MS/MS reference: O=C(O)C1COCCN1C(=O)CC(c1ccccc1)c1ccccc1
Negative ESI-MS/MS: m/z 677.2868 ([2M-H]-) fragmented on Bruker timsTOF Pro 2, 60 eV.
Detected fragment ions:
77.0399:4% <C6H5->, 130.0512:31% <C5H8NO3->, 179.0858:8% <C14H11->, 181.1020:16% <C14H13->, 207.0814:9% <C15H11O->
225.0921:100%
